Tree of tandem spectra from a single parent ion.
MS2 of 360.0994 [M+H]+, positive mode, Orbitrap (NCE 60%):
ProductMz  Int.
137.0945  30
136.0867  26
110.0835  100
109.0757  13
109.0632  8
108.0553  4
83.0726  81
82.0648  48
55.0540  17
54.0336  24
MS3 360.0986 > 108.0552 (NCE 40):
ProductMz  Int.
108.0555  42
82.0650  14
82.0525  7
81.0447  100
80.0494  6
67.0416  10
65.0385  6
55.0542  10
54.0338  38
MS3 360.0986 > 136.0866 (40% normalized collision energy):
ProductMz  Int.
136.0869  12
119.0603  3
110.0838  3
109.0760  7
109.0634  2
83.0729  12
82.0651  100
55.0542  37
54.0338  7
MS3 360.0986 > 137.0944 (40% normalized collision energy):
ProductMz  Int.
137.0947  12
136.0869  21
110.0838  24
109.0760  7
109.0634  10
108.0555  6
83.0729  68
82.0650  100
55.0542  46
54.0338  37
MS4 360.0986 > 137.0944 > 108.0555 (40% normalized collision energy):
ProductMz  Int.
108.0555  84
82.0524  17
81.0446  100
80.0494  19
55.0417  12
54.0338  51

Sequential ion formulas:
C15H17F3N3O2S+ -(C10H11F3O2S)-> C5H6N3+
C15H17F3N3O2S+ -(C8H7F3O2S)-> C7H10N3+
C15H17F3N3O2S+ -(C8H6F3O2S)-> C7H11N3+ -(C2H5)-> C5H6N3+
FORMULA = C15H16F3N3O2S
SMILES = O=S(=O)(Nc1cnn2c1CCCC2)c1ccc(CC(F)(F)F)cc1
